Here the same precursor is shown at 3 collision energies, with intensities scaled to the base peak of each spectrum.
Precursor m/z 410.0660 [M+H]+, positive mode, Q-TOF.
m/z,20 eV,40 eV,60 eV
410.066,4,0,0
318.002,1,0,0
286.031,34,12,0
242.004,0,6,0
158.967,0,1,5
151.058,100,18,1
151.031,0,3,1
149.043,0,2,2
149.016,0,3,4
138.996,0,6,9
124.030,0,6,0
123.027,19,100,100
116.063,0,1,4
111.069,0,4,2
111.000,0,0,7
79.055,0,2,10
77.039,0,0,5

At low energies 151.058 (C9H11S+) dominates the spectrum; 123.027 (C7H7S+) does so at high energies.
Major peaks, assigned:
286.031 C12H13ClNO3S+, 151.058 C9H11S+, 123.027 C7H7S+, 79.055 C6H7+
MolecularFormula:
C19H20ClNO3S2
Structure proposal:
c1(Cl)ccc(S(=O)(=O)C2(C(=O)NCCSc3ccc(C)cc3)CC2)cc1
